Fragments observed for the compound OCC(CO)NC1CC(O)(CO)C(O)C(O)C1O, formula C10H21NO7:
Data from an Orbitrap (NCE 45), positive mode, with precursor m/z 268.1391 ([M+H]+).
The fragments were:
mz	Intensity (%)	ion
67.054	37
74.060	100	C3H8NO+
92.070	84	C3H10NO2+
95.049	57
111.044	39	C6H7O2+
116.070	35	C5H10NO2+
123.044	22	C7H7O2+
134.081	24	C5H12NO3+
